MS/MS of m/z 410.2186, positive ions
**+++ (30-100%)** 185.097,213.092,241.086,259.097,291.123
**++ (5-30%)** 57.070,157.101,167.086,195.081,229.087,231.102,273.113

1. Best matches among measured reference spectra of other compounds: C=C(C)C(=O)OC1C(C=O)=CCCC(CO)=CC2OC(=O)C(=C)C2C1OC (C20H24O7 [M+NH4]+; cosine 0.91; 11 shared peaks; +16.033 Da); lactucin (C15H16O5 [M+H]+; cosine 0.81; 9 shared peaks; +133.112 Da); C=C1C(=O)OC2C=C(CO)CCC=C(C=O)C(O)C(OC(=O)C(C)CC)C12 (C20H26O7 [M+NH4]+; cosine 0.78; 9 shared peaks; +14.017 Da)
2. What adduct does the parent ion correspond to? [M+NH4]+
3. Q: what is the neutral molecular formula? C21H28O7
4. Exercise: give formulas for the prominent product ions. 259.097 C15H15O4+; 241.086 C15H13O3+; 213.092 C14H13O2+
5. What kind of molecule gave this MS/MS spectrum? Lipids and lipid-like molecules > Prenol lipids > Terpene lactones
6. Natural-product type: Terpenoids > Sesquiterpenoids
7. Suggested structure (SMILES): C=C1C(=O)OC2C=C(CO)CCC=C(C=O)C(OC)C(OC(=O)C(C)CC)C12
8. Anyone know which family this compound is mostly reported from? Asteraceae
9. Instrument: Orbitrap ID-X
10. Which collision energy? 20% (normalized)
